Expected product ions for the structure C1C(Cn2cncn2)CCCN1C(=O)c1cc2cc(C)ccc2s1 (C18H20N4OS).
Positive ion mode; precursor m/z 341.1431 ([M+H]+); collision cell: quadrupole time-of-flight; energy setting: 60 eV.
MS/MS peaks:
(175.0216 74) (147.0267 100) (121.0108 2) (115.0548 3) (103.0546 59) (77.0392 4)
CCS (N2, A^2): 185.6
